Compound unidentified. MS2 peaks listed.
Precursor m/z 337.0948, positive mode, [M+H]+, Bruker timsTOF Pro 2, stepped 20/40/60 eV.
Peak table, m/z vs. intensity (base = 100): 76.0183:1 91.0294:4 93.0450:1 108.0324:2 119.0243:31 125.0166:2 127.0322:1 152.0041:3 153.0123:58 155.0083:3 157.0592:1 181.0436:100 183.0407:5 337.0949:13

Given [M+H]+, one obtains M = 337.0948 - 1.0073 = 336.0875 Da.
formula_candidates=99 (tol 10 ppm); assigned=C12H15F3N4O2S; error=+2.2 ppm; rdbe=6
The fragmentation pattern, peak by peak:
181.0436 C8H9N2OS+, loss of C4H7F3N2O
119.0243 C6H3N2O+, loss of C6H13F3N2OS
91.0294 C5H3N2+, loss of C7H13F3N2O2S
Likely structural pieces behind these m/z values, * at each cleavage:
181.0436 *C(=O)Nc1ccc(SCC)nc1
119.0243 *C(=O)Nc1ccc(*)nc1
91.0294 *Nc1ccc(*)nc1
Everything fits CCSc1ccc(NC(=O)NCC(=O)NCC(F)(F)F)cn1, a C12H15F3N4O2S molecule.
